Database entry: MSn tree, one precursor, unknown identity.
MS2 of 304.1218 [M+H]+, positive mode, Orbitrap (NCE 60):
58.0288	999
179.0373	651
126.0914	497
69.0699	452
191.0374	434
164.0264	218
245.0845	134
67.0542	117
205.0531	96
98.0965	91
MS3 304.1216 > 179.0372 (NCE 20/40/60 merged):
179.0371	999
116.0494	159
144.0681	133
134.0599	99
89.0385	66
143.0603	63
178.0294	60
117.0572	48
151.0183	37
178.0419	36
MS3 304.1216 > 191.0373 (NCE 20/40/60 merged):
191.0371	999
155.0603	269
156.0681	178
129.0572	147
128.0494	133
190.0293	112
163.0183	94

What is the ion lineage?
C16H19ClN3O+ -(C7H11NO)-> C9H8ClN2+
C16H19ClN3O+ -(C6H11NO)-> C10H8ClN2+
Proposed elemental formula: C16H18ClN3O
2D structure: CNC(=O)C1CCN(c2ccnc3c(Cl)cccc23)CC1
